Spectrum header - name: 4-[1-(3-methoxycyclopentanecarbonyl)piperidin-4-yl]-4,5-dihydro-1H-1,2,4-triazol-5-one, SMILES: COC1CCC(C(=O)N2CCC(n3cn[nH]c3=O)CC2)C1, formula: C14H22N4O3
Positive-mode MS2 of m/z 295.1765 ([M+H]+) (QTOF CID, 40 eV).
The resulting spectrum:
65.038 6 C5H5+
67.054 100 C5H7+
77.038 2 C6H5+
84.081 66 C5H10N+
95.049 18 C6H7O+
99.080 6 C6H11O+
109.065 6 C7H9O+
127.075 10 C7H11O2+
152.082 9 C7H10N3O+
169.109 97 C7H13N4O+
195.086 5 C8H11N4O2+
Ion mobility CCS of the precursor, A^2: 166.8
